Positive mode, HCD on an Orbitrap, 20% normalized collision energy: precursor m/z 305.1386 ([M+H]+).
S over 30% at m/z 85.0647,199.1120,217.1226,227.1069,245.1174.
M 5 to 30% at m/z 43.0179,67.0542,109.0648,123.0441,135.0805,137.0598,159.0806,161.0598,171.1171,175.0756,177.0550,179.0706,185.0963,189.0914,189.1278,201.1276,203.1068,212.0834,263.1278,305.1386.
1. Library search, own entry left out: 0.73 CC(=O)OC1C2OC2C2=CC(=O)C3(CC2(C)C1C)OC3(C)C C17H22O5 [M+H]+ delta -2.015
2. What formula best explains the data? C17H20O5
3. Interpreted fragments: 245.1174 C15H17O3+, 227.1069 C15H15O2+, 217.1226 C14H17O2+, 199.1120 C14H15O+, 85.0647 C5H9O+
4. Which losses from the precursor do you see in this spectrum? C2H4O2 (acetic acid) to 245.1174
5. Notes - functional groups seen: ester, ketone, furan, epoxide
6. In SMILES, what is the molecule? CC1CCC2OC23C(=O)c2occ(C)c2C(OC(C)=O)C13C
7. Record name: 1,10-Epoxydecompositin
8. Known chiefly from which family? Asteraceae
